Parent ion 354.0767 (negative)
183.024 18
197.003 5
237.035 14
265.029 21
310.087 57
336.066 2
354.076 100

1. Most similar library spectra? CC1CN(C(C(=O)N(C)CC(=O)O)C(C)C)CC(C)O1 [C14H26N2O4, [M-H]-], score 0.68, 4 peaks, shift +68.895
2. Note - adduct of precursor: [M-H]-
3. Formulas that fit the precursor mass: C14H17N3O6S (+0.5 ppm), C14H17F4NO3S (-7.2 ppm), C13H9F4N7O (+9.9 ppm); 111 CHNOPSFCl formulas within 10 ppm
4. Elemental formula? C14H17N3O6S
5. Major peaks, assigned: 310.087 C13H16N3O4S-; 265.029 C11H9N2O4S-; 237.035 C10H9N2O3S-; 197.003 C7H5N2O3S-; 183.024 C7H7N2O2S-
6. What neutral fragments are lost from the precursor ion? CO2 (carbon dioxide) to 310.087
7. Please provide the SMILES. CN(CC(=O)O)C(=O)C1CC(=O)N(c2cccc(S(N)(=O)=O)c2)C1
8. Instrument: Bruker timsTOF Pro 2
9. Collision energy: 20 eV
10. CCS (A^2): 174.0
